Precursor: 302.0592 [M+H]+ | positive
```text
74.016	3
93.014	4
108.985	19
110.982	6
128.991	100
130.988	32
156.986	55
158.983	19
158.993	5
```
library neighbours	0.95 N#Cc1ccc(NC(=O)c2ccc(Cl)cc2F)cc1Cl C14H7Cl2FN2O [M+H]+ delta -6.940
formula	C13H13ClFNO4
fragments	156.986 C7H3ClFO+; 128.991 C6H3ClF+; 93.014 C6H2F+
groups	carboxylic acid; amide; benzene ring; morpholine; aryl fluoride; aryl chloride
smiles	O=C(O)CC1CN(C(=O)c2cc(Cl)ccc2F)CCO1
name	2-[4-(5-chloro-2-fluorobenzoyl)morpholin-2-yl]acetic acid
instrument	Bruker timsTOF Pro 2
collision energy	60 eV
ccs	161.2
